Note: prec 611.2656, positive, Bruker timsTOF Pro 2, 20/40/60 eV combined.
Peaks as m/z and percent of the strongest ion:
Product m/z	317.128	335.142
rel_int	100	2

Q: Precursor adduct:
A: [2M+Na]+
Q: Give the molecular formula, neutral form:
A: C15H19FN2O3
Q: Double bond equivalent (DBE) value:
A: 7
